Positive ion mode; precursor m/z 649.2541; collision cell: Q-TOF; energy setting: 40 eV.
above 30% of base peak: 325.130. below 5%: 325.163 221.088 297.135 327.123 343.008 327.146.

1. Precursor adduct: [2M+H]+
2. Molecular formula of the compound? C17H16N4O3
3. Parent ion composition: C34H33N8O6+
4. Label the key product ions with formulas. 325.130 C17H17N4O3+
5. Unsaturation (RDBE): 12
6. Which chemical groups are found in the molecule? amide; benzene ring
7. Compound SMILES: C(C)c1nnc2n1CCN(C(=O)c1cc(=O)c3ccccc3o1)C2
